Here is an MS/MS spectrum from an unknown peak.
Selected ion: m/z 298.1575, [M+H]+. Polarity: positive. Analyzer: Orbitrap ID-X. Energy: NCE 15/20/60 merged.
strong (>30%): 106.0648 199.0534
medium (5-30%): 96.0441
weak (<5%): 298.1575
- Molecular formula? C14H23N3O2S
- Canonical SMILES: CC1CCN(S(=O)(=O)N(C)C(C)c2ccccn2)CC1
